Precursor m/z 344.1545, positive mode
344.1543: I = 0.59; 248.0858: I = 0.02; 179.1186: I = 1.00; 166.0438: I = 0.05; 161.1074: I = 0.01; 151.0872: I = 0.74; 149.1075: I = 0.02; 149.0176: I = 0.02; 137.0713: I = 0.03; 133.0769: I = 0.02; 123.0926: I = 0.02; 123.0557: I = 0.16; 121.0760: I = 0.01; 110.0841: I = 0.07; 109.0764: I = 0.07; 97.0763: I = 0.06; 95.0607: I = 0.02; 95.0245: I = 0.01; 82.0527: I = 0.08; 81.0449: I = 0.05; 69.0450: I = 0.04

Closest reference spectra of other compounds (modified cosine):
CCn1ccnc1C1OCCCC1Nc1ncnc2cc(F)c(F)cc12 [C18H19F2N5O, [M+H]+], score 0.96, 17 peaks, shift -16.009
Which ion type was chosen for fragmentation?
[M+H]+
What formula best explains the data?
C17H21N5OS
Label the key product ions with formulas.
179.1186 C10H15N2O+, 151.0872 C8H11N2O+, 123.0557 C6H7N2O+
The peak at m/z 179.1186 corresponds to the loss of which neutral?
C7H7N3S
Which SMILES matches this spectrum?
CCn1ccnc1C1OCCCC1Nc1ncnc2sc(C)cc12
Chemical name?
N-[(2S,3S)-2-(1-ethyl-1H-imidazol-2-yl)oxan-3-yl]-6-methylthieno[2,3-d]pyrimidin-4-amine
Which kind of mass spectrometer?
Bruker timsTOF Pro 2
Energy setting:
20/40/60 eV combined
CCS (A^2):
181.8
